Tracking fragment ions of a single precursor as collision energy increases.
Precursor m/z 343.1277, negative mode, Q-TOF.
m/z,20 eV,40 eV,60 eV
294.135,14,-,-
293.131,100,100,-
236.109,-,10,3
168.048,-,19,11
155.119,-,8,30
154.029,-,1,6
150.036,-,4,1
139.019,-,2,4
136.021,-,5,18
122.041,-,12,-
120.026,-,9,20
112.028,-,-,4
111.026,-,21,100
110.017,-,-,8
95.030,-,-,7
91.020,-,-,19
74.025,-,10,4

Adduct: [M-H]-
Fragments: 293.131 C15H18FN2O3-, 155.119 C8H15N2O-, 136.021 C7H3FNO-, 122.041 C7H5FN-, 120.026 C7H3FN-
Formula: C16H19F3N2O3
Smiles: O=C(CNC(=O)c1ccc(F)cc1OC(F)F)NC1CCCCC1
